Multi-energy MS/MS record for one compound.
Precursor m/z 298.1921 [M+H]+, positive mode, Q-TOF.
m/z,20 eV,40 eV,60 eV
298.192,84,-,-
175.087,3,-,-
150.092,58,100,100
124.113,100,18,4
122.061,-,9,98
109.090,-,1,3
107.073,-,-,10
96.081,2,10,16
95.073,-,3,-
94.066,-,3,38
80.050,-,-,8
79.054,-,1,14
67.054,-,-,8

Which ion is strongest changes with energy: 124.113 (C8H14N+) at the low end, 150.092 (C9H12NO+) at the high end.
Key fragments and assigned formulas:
150.092 C9H12NO+; 124.113 C8H14N+; 122.061 C7H8NO+; 96.081 C6H10N+; 94.066 C6H8N+; 79.054 C6H7+
What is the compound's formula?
C18H23N3O
SMILES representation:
CCn1c(C)cc(C(=O)Nc2ccc3c(c2)CNCC3)c1C
